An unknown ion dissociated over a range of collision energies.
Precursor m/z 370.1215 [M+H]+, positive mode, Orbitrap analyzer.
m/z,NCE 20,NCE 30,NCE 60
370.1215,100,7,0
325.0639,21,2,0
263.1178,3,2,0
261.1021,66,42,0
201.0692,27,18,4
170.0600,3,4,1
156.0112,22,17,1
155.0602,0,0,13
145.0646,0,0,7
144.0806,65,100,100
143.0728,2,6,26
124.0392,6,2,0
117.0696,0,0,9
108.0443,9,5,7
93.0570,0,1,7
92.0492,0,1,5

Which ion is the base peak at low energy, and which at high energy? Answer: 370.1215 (C19H20N3O3S+) and 144.0806 (C10H10N+), respectively.
- Determine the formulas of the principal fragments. 325.0639 C17H13N2O3S+; 261.1021 C17H13N2O+; 201.0692 C8H13N2O2S+; 156.0112 C6H6NO2S+; 155.0602 C10H7N2+; 144.0806 C10H10N+; 143.0728 C10H9N+
- What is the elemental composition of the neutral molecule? C19H19N3O3S
- Structure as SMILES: CCNS(=O)(=O)c1ccc(NC(=O)Nc2cccc3ccccc23)cc1
